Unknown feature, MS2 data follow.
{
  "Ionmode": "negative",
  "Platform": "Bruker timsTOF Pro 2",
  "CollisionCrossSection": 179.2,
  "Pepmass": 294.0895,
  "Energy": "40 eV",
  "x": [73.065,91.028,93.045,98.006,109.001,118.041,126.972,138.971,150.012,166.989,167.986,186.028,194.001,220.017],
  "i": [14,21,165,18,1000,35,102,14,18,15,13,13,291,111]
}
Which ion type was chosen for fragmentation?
[M-H]-
Write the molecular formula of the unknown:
C11H16F3N3OS
Detected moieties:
aniline nitrogen; trifluoromethyl
Canonical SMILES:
CC(C)(C)OC1CC(Nc2nnc(C(F)(F)F)s2)C1
Identified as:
N-[(1r,3r)-3-(tert-butoxy)cyclobutyl]-5-(trifluoromethyl)-1,3,4-thiadiazol-2-amine
